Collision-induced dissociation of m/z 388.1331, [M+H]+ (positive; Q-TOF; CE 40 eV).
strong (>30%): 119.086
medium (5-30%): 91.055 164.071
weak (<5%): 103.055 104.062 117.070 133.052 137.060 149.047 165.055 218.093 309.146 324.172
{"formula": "C19H21N3O4S", "smiles": "COc1ccc(-c2nnc(S(=O)(=O)Cc3cc(C)cc(C)c3)[nH]2)c(OC)c1"}
